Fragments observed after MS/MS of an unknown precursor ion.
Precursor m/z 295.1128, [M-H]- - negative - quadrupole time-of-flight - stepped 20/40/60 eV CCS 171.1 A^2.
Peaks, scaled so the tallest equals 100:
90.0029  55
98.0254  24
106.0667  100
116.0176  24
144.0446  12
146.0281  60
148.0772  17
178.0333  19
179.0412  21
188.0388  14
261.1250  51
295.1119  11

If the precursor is [M-H]-, then M = 295.1128 + 1.0073 = 296.1201 Da.
Neutral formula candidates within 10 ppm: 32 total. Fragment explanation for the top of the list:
C11H21FN2O4S -1.8 ppm, 82%
C14H20N2O3S +2.1 ppm, 100%
C9H21ClN6OS +5.0 ppm, 82%
C8H21N6O2PS +5.6 ppm, 100%
Rather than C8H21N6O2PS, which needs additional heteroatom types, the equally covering C14H20N2O3S is selected (+2.1 ppm, RDBE 6).
Fragment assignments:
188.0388 C7H10NO3S-, loss of C7H9N
179.0412 C9H9NOS-, loss of C5H10NO2
178.0333 C9H8NOS-, loss of C5H11NO2
148.0772 C9H10NO-, loss of C5H9NO2S
146.0281 C5H8NO2S-, loss of C9H11NO
116.0176 C4H6NOS-, loss of C10H13NO2
106.0667 C7H8N-, loss of C7H11NO3S
90.0029 C2H4NOS-, loss of C12H15NO2
Candidate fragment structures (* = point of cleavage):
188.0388 *C(=O)CSCC(=O)NCCCO
179.0412 *SCC(=O)Nc1ccc(C)cc1
178.0333 *SCC(=O)Nc1ccc(C)cc1
148.0772 *CC(=O)Nc1ccc(C)cc1
The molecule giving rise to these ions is C(SCC(=O)NCCCO)C(=O)Nc1ccc(C)cc1 (C14H20N2O3S).
